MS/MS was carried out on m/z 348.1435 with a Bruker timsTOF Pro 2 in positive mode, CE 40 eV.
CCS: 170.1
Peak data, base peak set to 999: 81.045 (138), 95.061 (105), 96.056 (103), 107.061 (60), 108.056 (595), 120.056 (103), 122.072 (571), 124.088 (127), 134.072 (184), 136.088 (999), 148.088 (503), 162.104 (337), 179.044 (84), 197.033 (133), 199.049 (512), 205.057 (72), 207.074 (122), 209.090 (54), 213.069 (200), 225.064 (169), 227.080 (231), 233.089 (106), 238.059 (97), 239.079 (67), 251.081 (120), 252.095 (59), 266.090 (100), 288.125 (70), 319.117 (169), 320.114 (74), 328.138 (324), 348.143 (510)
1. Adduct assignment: [M+H]+
2. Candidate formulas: C17H16F3N5 (+1.3 ppm), C16H21ClF3N3 (-4.0 ppm), C13H24F3NO4S (-4.6 ppm), C14H22F5NOS (+5.8 ppm), C9H26ClN7OS2 (+9.6 ppm); 68 CHNOPSFCl formulas within 10 ppm
3. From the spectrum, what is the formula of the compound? C17H16F3N5
4. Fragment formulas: 328.138 C17H16F2N5+, 227.080 C11H10F3N2+, 199.049 C9H6F3N2+, 162.104 C9H12N3+, 148.088 C8H10N3+, 136.088 C7H10N3+, 122.072 C6H8N3+, 108.056 C5H6N3+
5. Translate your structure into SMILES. N#Cc1ccc(N2CCCN(c3cccnn3)CC2)cc1C(F)(F)F
